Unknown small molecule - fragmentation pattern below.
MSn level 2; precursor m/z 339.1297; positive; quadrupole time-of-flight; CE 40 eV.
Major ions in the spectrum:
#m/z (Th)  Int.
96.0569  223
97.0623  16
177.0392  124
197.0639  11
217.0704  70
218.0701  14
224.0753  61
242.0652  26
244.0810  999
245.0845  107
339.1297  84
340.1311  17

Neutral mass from [M+H]+: 339.1297 - 1.0073 = 338.1224 Da.
Formula: C13H13F3N8, +2.7 ppm, RDBE 10 (one of 70 candidates at 10 ppm).
Working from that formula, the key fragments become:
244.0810 C9H9F3N5+, loss of C4H5N3
224.0753 C9H8F2N5+, loss of C4H6FN3
96.0569 C4H6N3+, loss of C9H8F3N5
We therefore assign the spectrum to Cc1cc(N2CCn3c(C)nnc3C2)n2nc(C(F)(F)F)nc2n1, a compound of formula C13H13F3N8.
